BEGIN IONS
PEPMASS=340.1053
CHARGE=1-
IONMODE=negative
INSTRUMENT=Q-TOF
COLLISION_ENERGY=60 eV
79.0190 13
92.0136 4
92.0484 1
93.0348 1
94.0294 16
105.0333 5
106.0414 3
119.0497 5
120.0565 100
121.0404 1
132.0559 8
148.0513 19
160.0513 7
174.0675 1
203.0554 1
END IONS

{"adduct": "[M-H]-", "neutral_mass": "341.1124", "precursor_ion": "C16H14N5O4-", "formula": "C16H15N5O4", "smiles": "COC(=O)c1ccc(C(=O)NCCc2nnc(-c3ccco3)[nH]2)nc1"}
